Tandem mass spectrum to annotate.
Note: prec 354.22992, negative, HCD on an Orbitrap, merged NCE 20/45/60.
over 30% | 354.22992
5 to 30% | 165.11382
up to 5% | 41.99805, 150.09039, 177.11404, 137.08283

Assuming [M-H]-, subtracting the adduct gives 354.22992 + 1.0073 = 355.2372 Da for the neutral.
Only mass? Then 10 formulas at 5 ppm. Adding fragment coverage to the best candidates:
C20H29N5O 0.0 ppm, 100%
C12H33N7O3S +1.8 ppm, 13%
C17H30FN5O2 -3.3 ppm, 100%
C19H33NO5 +3.7 ppm, 13%
Rather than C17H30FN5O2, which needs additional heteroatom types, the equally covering C20H29N5O is selected (0.0 ppm, RDBE 9).
Reading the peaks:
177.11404 C9H13N4-, loss of C11H15NO
165.11382 C8H13N4-, loss of C12H15NO
150.09039 C7H10N4-, loss of C13H18NO
137.08283 C6H9N4-, loss of C14H19NO
41.99805 CNO-, loss of C19H28N4; cyanate
Structure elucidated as Cc1ccc(C(C)(C)C(=O)N2CCC(c3nc(N(C)C)n[nH]3)CC2)cc1; its formula is C20H29N5O.
